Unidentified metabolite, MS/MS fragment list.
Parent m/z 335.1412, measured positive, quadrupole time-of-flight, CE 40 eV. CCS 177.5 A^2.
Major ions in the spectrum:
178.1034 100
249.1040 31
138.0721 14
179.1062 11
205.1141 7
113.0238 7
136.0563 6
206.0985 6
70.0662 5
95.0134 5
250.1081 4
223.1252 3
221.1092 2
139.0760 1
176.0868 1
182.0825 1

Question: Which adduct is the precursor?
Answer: [M+H]+
Question: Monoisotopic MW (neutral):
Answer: 334.1329
Question: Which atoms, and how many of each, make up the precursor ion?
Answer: C17H20FN2O4+
Question: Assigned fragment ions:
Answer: 249.1040 C13H14FN2O2+, 205.1141 C12H14FN2+, 178.1034 C11H13FN+, 138.0721 C8H9FN+, 113.0238 C5H5O3+
Question: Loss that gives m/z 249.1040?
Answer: C4H6O2
Question: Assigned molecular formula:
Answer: C17H19FN2O4
Question: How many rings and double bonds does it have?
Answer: 9
Question: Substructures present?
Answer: carboxylic acid; amide; lactam; benzene ring; aryl fluoride
Question: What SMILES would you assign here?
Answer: Cc1ccc(F)c(N2CCCC(NC(=O)C3(C(=O)O)CC3)C2=O)c1
Question: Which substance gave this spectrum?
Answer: 1-{[1-(2-fluoro-5-methylphenyl)-2-oxopiperidin-3-yl]carbamoyl}cyclopropane-1-carboxylic acid
